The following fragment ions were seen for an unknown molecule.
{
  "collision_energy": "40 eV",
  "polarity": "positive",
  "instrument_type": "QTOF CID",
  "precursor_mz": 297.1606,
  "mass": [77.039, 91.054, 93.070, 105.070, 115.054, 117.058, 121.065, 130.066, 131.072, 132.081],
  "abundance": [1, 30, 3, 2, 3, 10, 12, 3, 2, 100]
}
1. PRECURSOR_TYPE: [M+H]+
2. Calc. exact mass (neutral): 296.1525
3. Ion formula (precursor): C18H21N2O2+
4. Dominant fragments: 132.081 C9H10N+, 121.065 C8H9O+, 117.058 C8H7N+, 93.070 C7H9+, 91.054 C7H7+
5. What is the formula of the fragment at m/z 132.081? C9H10N+
6. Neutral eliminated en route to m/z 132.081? C9H11NO2
7. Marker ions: 91.054 = benzyl/tropylium
8. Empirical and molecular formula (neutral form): C18H20N2O2
9. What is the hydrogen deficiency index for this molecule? 10
10. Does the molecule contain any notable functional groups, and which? amide; methoxy; aniline nitrogen; benzene ring
11. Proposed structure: c1cccc(OC)c1CNC(=O)CN1CCc2ccccc21
